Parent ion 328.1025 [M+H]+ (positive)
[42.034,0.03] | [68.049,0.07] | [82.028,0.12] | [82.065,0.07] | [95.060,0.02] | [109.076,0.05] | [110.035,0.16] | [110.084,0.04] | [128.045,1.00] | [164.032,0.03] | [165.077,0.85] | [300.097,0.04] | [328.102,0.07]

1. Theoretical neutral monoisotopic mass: 327.0943
2. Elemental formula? C13H12F3N5O2
3. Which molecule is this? 4-{[1-(1-methyl-1H-1,2,3-triazole-4-carbonyl)azetidin-3-yl]oxy}-2-(trifluoromethyl)pyridine
4. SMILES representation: Cn1cc(C(=O)N2CC(Oc3ccnc(C(F)(F)F)c3)C2)nn1
5. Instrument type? Orbitrap ID-X
6. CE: 20% (normalized)
